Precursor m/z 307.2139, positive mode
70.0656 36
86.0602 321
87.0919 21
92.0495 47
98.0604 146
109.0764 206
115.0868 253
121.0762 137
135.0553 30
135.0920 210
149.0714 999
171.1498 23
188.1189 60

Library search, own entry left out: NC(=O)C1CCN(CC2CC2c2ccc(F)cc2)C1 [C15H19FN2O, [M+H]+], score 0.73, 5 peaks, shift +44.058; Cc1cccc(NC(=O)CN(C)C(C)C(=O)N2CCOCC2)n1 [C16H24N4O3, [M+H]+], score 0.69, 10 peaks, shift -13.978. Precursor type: [M+H]+. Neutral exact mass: 306.2056. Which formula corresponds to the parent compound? C16H26N4O2. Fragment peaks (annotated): 149.0714 C8H9N2O+, 115.0868 C5H11N2O+, 86.0602 C4H8NO+. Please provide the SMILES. Cc1cccc(NC(=O)CN(C)C(C)C(=O)NC(C)(C)C)n1. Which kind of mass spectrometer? Bruker timsTOF Pro 2. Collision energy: 40 eV. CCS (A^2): 177.1.
